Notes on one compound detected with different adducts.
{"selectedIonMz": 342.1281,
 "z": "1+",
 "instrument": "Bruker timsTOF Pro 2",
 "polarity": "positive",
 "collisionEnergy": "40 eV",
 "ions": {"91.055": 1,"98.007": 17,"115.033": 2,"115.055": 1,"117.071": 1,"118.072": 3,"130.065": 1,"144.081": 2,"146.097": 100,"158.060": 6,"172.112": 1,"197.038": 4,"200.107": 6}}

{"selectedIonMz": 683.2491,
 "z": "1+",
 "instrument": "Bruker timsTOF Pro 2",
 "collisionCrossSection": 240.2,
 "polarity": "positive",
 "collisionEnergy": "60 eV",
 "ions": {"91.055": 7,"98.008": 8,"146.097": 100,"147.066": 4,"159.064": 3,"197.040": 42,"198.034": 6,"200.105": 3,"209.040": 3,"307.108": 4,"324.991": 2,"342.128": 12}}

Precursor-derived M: 341.1208 from 342.1281 as [M+H]+; 341.1209 from 683.2491 as [2M+H]+.
Question: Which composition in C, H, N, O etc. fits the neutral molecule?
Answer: C18H19N3O2S
Question: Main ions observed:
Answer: from the [M+H]+ precursor, 200.107 C13H14NO+, 158.060 C10H8NO+, 146.097 C10H12N+, 98.007 C4H4NS+
Question: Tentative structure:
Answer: O=C(NCc1nccs1)C1CC(=O)N(c2ccc3c(c2)CCC3)C1
Question: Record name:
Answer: 1-(2,3-dihydro-1H-inden-5-yl)-5-oxo-N-[(1,3-thiazol-2-yl)methyl]pyrrolidine-3-carboxamide
